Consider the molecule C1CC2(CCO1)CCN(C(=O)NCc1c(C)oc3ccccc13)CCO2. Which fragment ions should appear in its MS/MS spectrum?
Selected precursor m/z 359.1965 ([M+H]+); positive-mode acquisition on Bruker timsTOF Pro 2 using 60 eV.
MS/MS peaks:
# ProductMz	Relative intensity	annotation
86.060	5	C4H8NO+
97.087	4
100.039	8	C4H6NO2+
107.050	6	C7H7O+
125.061	3	C7H9O2+
145.065	100	C10H9O+
194.085	4	C13H10N2+
CCS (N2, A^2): 187.2
